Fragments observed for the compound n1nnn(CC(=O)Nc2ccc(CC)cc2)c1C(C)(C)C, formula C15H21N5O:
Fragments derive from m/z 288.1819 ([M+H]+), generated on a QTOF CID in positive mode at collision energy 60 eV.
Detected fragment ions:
BIG PEAKS: 77.0387,79.0544,104.0495,106.0653,119.0731,134.0967
MID-SIZE PEAKS: 89.0387,90.0462,91.0543,103.0542,105.0571,105.0698,118.0653,133.0522,134.0596
SMALL PEAKS: 115.0543
